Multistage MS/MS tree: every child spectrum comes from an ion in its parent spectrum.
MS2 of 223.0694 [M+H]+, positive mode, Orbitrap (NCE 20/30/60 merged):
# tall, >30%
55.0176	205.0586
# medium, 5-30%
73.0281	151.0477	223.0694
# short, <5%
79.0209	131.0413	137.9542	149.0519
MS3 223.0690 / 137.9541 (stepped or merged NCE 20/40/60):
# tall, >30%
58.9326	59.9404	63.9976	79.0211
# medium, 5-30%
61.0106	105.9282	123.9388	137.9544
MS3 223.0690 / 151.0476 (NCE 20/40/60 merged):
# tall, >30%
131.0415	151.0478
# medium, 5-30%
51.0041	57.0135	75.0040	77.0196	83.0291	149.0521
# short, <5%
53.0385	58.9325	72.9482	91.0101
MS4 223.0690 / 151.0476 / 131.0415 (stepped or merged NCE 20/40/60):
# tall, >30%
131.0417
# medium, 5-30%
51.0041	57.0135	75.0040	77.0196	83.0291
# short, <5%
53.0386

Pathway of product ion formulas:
C8H10F3N2O2+, minus C3H4O2 gives C5H6F3N2+, minus FH gives C5H5F2N2+
{"formula": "C8H9F3N2O2", "smiles": "FC(F)(F)c1cc(C)n(CCC(=O)O)n1"}
